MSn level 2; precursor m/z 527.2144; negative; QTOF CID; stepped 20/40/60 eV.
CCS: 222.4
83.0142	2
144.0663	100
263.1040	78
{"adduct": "[2M-H]-", "formula": "C13H16N2O4", "fragments": "263.1040 C13H15N2O4-, 144.0663 C6H10NO3-", "smiles": "O=C(O)CC1COCCN1C(=O)Cc1cccnc1"}
